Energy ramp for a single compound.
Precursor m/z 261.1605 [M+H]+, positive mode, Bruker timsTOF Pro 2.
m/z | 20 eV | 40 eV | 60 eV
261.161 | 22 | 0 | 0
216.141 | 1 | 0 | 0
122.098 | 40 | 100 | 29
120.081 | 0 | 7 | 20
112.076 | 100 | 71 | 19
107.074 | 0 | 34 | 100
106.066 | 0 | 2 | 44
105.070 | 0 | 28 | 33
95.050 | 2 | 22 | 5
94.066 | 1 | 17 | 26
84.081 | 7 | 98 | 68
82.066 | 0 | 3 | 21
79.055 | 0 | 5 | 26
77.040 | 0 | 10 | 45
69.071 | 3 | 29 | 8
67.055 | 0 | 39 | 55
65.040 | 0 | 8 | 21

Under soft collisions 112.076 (C6H10NO+) leads; under hard collisions 107.074 (C7H9N+) leads.
- Fragment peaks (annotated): 122.098 C8H12N+, 120.081 C8H10N+, 112.076 C6H10NO+, 107.074 C7H9N+, 106.066 C7H8N+, 105.070 C8H9+, 95.050 C6H7O+, 94.066 C6H8N+
- What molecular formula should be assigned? C15H20N2O2
- Elucidated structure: Cc1ccc(NC(=O)C2CCCCC(=O)N2)c(C)c1
